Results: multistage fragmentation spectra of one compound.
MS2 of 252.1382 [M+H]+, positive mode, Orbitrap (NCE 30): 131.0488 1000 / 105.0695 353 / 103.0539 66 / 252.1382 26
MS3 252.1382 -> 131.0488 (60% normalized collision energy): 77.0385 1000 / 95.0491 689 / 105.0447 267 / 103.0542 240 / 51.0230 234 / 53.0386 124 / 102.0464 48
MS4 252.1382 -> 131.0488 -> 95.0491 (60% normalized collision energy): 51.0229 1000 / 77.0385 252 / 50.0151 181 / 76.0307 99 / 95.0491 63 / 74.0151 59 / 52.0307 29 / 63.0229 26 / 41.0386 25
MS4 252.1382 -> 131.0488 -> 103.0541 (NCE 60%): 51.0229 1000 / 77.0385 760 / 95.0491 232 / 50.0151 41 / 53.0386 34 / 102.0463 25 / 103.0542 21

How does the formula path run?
C17H18NO+ -(C8H11N)-> C9H7O+ -(C3)-> C6H7O+
C17H18NO+ -(C8H11N)-> C9H7O+ -(CO)-> C8H7+
- What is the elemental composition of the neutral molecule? C17H17NO
- Is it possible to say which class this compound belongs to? Cinnamic acid amides
- Identify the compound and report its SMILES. O=C(C=Cc1ccccc1)NCCc1ccccc1
- Name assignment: N-Phenethylcinnamamide
- Taxonomic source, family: Asteraceae
